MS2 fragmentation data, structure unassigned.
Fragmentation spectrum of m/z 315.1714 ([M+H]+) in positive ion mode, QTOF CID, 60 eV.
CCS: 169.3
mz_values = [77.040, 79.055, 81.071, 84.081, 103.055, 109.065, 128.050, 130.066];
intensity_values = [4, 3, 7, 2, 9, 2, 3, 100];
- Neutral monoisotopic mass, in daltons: 314.1630
- Give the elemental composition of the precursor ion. C18H23N2O3+
- Dominant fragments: 130.066 C9H8N+, 128.050 C9H6N+, 103.055 C8H7+, 81.071 C6H9+, 77.040 C6H5+
- Fragment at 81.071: C6H9+
- Loss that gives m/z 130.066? C9H15NO3
- Motif-indicating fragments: 130.066 = indolylmethyl (quinolinium), 77.040 = phenyl
- Suggest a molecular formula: C18H22N2O3
- RDBE: 9
- Which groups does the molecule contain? ester, amide, methoxy, benzene ring, indole
- Which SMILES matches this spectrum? COC(=O)CC1(NC(=O)Cc2c[nH]c3ccccc23)CCCC1
